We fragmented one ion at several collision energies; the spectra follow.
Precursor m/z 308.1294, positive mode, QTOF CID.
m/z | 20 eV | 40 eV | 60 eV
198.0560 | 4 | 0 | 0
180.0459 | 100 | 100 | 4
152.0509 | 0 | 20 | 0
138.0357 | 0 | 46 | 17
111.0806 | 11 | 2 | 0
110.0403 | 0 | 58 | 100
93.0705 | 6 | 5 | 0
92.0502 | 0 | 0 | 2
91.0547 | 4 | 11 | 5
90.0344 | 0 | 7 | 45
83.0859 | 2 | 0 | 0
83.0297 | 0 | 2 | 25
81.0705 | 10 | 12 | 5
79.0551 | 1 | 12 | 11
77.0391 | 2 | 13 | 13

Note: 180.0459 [C9H7FNO2+] is the top peak at low CE, replaced by 110.0403 [C6H5FN+] once the energy is high.
Precursor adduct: [M+H]+. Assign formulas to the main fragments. 180.0459 C9H7FNO2+; 152.0509 C8H7FNO+; 138.0357 C7H5FNO+; 111.0806 C7H11O+; 110.0403 C6H5FN+; 91.0547 C7H7+; 90.0344 C6H4N+; 81.0705 C6H9+. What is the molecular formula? C16H18FNO4. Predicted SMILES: CC(=O)Nc1cc(C(=O)OC2(C3CCOC3)CC2)ccc1F.
